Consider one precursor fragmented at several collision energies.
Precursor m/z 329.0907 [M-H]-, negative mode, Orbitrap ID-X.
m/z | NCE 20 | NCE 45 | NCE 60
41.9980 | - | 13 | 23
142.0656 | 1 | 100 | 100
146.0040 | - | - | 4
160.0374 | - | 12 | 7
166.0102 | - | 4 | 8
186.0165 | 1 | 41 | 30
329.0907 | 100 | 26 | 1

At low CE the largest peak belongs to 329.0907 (C18H12F3N2O-); by high CE, 142.0656 (C10H8N-) is largest.
FORMULA: C18H13F3N2O
SMILES: Cc1nc2ccccc2cc1C(=O)Nc1ccc(C(F)(F)F)cc1
